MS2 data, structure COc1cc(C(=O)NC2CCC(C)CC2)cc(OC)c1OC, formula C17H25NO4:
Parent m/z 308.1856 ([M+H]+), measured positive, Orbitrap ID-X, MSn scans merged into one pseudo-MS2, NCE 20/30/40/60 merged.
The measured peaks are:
- s > 30 %: 308.185 [C17H26NO4+]; 154.062 [C8H10O3+]; 169.086 [C9H13O3+]; 139.039; 55.054 [C4H7+]; 65.038 [C5H5+]
- m 5–30 %: 138.067 [C8H10O2+]; 212.092 [C10H14NO4+]; 111.044; 96.020; 93.033 [C6H5O+]; 195.065 [C10H11O4+]; 68.026 [C4H4O+]; 123.044 [C7H7O2+]; 55.018 [C3H3O+]; 97.101 [C7H13+]
